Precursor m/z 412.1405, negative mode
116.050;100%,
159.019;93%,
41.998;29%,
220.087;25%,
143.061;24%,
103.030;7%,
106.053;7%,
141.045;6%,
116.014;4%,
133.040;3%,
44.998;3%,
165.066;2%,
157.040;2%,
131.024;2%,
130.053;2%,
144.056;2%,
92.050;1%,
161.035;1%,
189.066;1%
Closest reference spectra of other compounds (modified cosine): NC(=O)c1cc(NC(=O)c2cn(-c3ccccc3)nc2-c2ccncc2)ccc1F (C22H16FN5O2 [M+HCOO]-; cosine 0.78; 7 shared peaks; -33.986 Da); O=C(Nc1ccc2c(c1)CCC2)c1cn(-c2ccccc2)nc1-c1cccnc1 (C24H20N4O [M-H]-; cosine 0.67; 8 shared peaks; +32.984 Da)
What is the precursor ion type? [M-H]-
Calc. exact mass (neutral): 413.1488
Best-fit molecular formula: C23H19N5O3
Annotate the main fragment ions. 220.087 C14H10N3-; 159.019 C8H3N2O2-; 143.061 C9H7N2-; 141.045 C9H5N2-; 116.014 C7H2NO-; 106.053 C6H6N2-; 103.030 C6H3N2-; 41.998 CNO-
Which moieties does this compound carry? amide, methoxy, carbamate, benzene ring, pyridine, pyrazole
Structure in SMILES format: COC(=O)Nc1ccc(NC(=O)c2cn(-c3ccccc3)nc2-c2cccnc2)cc1
Instrument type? Orbitrap ID-X
CE: NCE 60
